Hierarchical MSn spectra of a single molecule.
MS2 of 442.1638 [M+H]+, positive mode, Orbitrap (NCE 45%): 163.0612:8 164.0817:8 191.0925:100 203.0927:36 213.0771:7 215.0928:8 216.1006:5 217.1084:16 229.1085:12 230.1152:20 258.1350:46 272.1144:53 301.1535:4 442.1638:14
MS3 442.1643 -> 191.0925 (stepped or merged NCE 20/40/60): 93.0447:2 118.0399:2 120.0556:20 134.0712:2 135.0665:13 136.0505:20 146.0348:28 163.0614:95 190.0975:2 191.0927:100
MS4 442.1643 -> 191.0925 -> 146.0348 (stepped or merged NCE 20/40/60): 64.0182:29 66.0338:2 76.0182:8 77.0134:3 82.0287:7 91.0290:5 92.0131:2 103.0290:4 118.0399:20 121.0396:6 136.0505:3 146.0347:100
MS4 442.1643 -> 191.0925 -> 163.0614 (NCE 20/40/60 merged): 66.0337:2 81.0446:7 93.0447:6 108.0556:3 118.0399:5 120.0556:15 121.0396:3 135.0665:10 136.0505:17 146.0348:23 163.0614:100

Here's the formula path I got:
C22H25ClN5O3+ -(C13H14ClNO2)-> C9H11N4O+ -(C2H7N)-> C7H4N3O+
C22H25ClN5O3+ -(C13H14ClNO2)-> C9H11N4O+ -(C2H4)-> C7H7N4O+
1. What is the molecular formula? C22H24ClN5O3
2. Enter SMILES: Cc1cc(Cl)ccc1OCC(=O)N1CCN(c2nc3ccncc3n(CC)c2=O)CC1
3. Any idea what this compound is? 2-{4-[2-(4-CHLORO-2-METHYLPHENOXY)ACETYL]PIPERAZIN-1-YL}-4-ETHYL-3H,4H-PYRIDO[3,4-B]PYRAZIN-3-ONE
